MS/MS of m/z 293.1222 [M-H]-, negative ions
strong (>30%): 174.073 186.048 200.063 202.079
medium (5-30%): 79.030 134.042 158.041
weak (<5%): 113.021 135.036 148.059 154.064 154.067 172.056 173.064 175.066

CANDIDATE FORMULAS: C9H22N6OS2 (-0.6 ppm), C14H16F2N4O (+0.9 ppm), C13H20F2O5 (+5.4 ppm), C14H19FN4S (-6.7 ppm), C13H26O3S2 (-9.7 ppm); 26 CHNOPSFCl formulas within 10 ppm
FORMULA: C14H16F2N4O
FRAGMENTS: 202.079 C11H9FN3-; 200.063 C11H7FN3-; 186.048 C10H5FN3-; 174.073 C11H9FN-; 79.030 C4H3N2-
SMILES: N(C(=O)NCC)c1c(C)cnn1Cc1cc(F)ccc1F
INSTRUMENT: Bruker timsTOF Pro 2
COLLISION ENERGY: 40 eV
CCS: 166.4
